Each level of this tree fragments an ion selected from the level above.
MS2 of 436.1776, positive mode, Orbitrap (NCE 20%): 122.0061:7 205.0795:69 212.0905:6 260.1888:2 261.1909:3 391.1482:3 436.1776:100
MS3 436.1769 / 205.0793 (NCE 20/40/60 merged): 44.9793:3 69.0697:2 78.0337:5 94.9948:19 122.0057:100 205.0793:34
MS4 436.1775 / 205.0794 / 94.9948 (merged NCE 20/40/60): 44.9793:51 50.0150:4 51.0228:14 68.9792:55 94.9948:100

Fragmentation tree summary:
C21H25F3N5S+, minus C10H12F3N3 gives C11H13N2S+, minus C6H10N2 gives C5H3S+
1. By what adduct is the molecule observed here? [M+H]+
2. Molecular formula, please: C21H24F3N5S
3. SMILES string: N#Cc1ccc(CN2CCC(N3CCN(c4cccc(C(F)(F)F)n4)CC3)CC2)s1
